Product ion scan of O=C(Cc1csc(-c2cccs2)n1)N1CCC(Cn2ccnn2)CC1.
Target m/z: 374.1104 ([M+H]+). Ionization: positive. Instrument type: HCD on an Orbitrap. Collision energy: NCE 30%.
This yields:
44.049	4
81.070	2
96.081	5
98.096	100
167.129	13
179.994	35
207.989	31
374.110	8
